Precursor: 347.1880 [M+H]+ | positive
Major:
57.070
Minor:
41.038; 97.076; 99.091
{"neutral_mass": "346.1805", "candidate_formulas": "C18H23FN4O2 (+0.6 ppm), C19H27N2O2P (-0.8 ppm), C12H29Cl2FN6 (-2.2 ppm), C10H27FN6O4S (+2.5 ppm); 20 CHNOPSFCl formulas within 5 ppm", "formula": "C18H23FN4O2", "fragments": "99.091 C5H11N2+; 57.070 C4H9+", "rdbe": "9", "groups": "amide, tertiary amine, benzene ring, piperazine, aryl fluoride", "smiles": "o1nc(CN2CCN(C(=O)C(C)(C)C)CC2)nc1-c1ccc(F)cc1", "instrument": "Orbitrap ID-X", "collision_energy": "60% (normalized)"}
